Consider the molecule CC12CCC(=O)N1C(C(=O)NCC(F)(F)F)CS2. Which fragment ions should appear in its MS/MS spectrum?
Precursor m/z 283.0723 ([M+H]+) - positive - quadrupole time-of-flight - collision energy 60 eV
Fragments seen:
156.049   4
128.054   7
122.061   10
111.027   7
110.061   7
106.011   3 C3H2F2NO+
98.061   19 C5H8NO+
97.011   2
96.045   6
94.066   100
93.058   4 C6H7N+
92.050   3 C6H6N+
85.011   3
82.066   13 C5H8N+
80.050   7 C5H6N+
77.039   4
Collision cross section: 153.9
